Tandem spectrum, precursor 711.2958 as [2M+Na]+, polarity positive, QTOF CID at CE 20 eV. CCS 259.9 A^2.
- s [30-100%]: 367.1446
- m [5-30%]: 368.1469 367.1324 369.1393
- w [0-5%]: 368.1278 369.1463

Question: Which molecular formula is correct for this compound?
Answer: C15H20N8S
